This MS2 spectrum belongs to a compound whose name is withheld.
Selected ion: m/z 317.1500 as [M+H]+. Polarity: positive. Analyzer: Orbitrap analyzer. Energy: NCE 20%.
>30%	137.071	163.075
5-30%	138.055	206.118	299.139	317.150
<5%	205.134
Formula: C17H20N2O4
Groups: amide; benzene ring; furan
Smiles: c1coc(C(=O)NCCNC(=O)c2cccc(OCCC)c2)c1
